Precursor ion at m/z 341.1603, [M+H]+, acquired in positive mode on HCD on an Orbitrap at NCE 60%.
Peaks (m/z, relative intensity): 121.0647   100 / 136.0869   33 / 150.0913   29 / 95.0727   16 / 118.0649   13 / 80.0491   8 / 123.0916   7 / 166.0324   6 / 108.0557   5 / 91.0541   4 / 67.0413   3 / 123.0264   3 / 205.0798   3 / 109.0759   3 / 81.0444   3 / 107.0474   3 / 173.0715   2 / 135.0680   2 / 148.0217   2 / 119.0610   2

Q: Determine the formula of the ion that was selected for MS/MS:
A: C18H21N4O3+
Q: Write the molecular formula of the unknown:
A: C18H20N4O3
Q: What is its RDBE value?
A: 11
Q: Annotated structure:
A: CCn1cccc1-c1noc(CNC(=O)Cc2ccc(OC)cc2)n1
